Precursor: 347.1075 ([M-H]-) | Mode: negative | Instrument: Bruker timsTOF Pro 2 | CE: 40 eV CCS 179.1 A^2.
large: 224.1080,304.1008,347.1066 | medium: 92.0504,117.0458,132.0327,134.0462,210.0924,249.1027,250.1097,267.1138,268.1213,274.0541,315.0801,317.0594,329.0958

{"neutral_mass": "348.1144", "precursor_ion": "C17H19N2O4S-", "fragments": "329.0958 C17H17N2O3S-; 317.0594 C15H13N2O4S-; 315.0801 C16H15N2O3S-; 304.1008 C16H18NO3S-; 117.0458 C7H5N2-", "neutral_losses": "H2O (water) to 329.0958; CH4O (methanol) to 315.0801; CHNO (isocyanic acid) to 304.1008", "formula": "C17H20N2O4S", "rdbe": "9", "groups": "amide, methoxy, aniline nitrogen, sulfonamide, benzene ring", "smiles": "COc1ccc(C(C)C)cc1S(=O)(=O)Nc1ccccc1C(N)=O"}
